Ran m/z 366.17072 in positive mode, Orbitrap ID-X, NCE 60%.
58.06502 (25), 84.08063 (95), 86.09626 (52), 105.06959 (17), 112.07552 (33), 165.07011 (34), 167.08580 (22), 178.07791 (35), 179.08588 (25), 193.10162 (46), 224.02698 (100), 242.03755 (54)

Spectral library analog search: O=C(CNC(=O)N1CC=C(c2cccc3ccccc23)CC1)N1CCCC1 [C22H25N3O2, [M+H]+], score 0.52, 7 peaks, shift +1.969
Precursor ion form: [M+H-H2O]+
Formulas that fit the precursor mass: C15H31ClN3O4P (-0.2 ppm), C22H25NO5 (+1.9 ppm), C10H25F4N7O2S (+3.5 ppm); 31 CHNOPSFCl formulas within 5 ppm
What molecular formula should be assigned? C22H25NO5
Fragment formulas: 193.10162 C15H13+, 178.07791 C14H10+, 165.07011 C13H9+, 86.09626 C5H12N+, 84.08063 C5H10N+
Compound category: Benzenoids > Benzene and substituted derivatives > Biphenyls and derivatives
Any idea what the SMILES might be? C(=O)(O)C(C)CC(Cc1ccc(-c2ccccc2)cc1)NC(=O)CCC(=O)O
So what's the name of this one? Sacubitrilat
